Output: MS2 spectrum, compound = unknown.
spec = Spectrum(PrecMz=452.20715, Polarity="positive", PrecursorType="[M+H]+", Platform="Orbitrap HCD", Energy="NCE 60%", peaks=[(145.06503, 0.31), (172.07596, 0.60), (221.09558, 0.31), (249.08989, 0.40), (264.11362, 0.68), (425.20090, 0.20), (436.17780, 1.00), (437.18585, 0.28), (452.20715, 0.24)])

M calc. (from [M+H]+): 452.20715 - 1.0073 = 451.1999 Da
Formula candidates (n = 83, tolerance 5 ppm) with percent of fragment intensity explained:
C19H26F5N5O2 -1.8 ppm, 95%
C27H25N5O2 -2.1 ppm, 95%
C18H27FN9O2P -2.4 ppm, 95%
Candidate C27H25N5O2 preferred (-2.1 ppm, RDBE 18); candidates such as C19H26F5N5O2 achieve the same coverage only with more heteroatom kinds.
What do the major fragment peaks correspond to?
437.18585 C26H23N5O2+, loss of a methyl radical (CH3)
436.17780 C26H22N5O2+, loss of CH4
264.11362 C16H14N3O+, loss of C11H12N2O
172.07596 C11H10NO+, loss of C16H16N4O
145.06503 C10H9O+, loss of C17H17N5O
Structural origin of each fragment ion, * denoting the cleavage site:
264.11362 *c1ccc(C)c(Nc2ncnc3cc(OC)ccc23)c1
172.07596 *C(=O)c1cccc(C(C)(C)C#N)c1
145.06503 *C(=O)c1cccc(C(*)(C)C)c1
Conclusion: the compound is COc1ccc2c(Nc3cc(NC(=O)c4cccc(C(C)(C)C#N)c4)ccc3C)ncnc2c1, formula C27H25N5O2.
